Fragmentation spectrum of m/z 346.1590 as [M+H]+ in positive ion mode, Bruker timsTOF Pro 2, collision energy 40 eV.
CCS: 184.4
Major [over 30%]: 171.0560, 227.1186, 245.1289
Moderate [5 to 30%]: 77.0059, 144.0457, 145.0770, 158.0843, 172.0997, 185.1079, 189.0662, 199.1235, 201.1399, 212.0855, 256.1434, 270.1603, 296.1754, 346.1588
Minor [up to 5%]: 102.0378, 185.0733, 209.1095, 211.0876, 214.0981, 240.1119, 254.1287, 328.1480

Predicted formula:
C18H23N3O2S
Any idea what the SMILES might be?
CC(C)(C)c1nn(-c2ccccc2)cc1C(=O)N1CCS(=O)CC1
